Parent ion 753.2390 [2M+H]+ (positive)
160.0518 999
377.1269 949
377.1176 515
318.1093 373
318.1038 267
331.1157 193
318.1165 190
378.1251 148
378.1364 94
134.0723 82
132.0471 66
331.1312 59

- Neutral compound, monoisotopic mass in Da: 376.1172
- State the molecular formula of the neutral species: C20H16N4O4
- Note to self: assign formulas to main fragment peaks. 160.0518 C8H6N3O+, 134.0723 C7H8N3+
- SMILES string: Cn1nnc2cc(C(=O)Nc3ccc(OCC(=O)O)c4ccccc34)ccc21
- What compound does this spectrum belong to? 2-{[4-(1-methyl-1H-1,2,3-benzotriazole-5-amido)naphthalen-1-yl]oxy}acetic acid
- Instrument: Bruker timsTOF Pro 2
- Collision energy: 60 eV
- CCS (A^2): 259.2
